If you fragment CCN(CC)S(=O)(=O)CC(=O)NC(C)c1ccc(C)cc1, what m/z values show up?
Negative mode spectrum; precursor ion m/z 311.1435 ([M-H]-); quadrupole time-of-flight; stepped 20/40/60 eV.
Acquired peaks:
190.088 <1000>
238.054 <177>
78.986 <157>
122.028 <121>
311.144 <116>
150.060 <82>
162.093 <78>
118.968 <37>
